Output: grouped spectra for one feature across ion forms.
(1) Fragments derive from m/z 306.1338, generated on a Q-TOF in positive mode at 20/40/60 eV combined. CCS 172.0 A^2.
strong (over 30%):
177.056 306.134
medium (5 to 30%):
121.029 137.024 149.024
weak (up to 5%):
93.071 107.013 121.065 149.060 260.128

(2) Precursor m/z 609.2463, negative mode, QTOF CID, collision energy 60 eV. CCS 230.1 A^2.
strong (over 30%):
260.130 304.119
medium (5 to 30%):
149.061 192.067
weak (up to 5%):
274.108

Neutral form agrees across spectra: 305.1265 from 306.1338 as [M+H]+; 305.1268 from 609.2463 as [2M-H]-.
Determine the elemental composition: C16H19NO5. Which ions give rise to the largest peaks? from the [2M-H]- precursor, 304.119 C16H18NO5-; 260.130 C15H18NO3-; 192.067 C10H10NO3-; 149.061 C9H9O2-. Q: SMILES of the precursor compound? CC1(C(=O)O)CCN(C(=O)c2ccc3c(c2)OCCCO3)C1.
